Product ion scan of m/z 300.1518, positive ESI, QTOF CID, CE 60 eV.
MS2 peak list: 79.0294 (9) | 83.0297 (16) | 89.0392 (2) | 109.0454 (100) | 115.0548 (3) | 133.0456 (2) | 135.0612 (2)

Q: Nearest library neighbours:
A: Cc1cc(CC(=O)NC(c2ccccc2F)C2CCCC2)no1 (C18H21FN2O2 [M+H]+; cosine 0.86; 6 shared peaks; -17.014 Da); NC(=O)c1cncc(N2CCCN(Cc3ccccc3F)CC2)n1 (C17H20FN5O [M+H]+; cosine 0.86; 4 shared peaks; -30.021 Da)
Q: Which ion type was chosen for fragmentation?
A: [M+H]+
Q: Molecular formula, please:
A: C17H18FN3O
Q: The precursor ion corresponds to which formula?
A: C17H19FN3O+
Q: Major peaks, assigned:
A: 115.0548 C9H7+, 109.0454 C7H6F+, 79.0294 C4H3N2+
Q: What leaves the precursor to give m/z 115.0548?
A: C8H12FN3O
Q: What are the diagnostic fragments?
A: 109.0454 = fluorobenzyl
Q: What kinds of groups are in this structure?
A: amide; benzene ring; aryl fluoride
Q: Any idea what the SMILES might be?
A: O=C(NCC1(c2ccc(F)cc2)CCCC1)c1cnccn1
Q: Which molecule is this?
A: N-{[1-(4-fluorophenyl)cyclopentyl]methyl}pyrazine-2-carboxamide
